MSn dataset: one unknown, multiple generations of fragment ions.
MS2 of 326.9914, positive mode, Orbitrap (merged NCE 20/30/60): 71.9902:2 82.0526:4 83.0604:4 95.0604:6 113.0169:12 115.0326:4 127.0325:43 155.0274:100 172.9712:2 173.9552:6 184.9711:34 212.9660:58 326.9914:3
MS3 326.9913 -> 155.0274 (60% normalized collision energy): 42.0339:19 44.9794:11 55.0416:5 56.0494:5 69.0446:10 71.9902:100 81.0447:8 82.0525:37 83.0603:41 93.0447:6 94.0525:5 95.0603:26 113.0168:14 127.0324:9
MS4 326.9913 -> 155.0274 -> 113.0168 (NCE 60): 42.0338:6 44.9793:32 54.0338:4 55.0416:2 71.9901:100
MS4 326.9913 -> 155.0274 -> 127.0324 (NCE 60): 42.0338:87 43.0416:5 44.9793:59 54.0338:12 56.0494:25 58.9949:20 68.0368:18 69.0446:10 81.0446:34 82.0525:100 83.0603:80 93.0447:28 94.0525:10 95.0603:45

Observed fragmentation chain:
C11H12BrN4OS+ -(C5H5BrN2)-> C6H7N2OS+ -(C2H2O)-> C4H5N2S+
C11H12BrN4OS+ -(C5H5BrN2)-> C6H7N2OS+ -(CO)-> C5H7N2S+
1. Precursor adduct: [M+H]+
2. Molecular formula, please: C11H11BrN4OS
3. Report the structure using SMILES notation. Cn1ccnc1SCC(=O)Nc1ccc(Br)cn1
